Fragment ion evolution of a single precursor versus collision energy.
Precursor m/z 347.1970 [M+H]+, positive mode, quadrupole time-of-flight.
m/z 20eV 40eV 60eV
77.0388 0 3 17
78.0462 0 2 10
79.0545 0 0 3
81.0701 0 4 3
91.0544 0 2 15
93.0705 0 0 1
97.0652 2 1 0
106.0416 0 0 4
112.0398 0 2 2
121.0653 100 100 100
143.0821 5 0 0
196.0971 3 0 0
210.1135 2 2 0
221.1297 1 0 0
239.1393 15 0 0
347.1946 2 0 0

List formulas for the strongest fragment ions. 239.1393 C12H19N2O3+, 121.0653 C8H9O+, 91.0544 C7H7+, 77.0388 C6H5+. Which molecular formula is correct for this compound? C19H26N2O4. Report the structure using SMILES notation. COc1ccc(CN2CC(C(=O)NCCC3CCCO3)CC2=O)cc1.
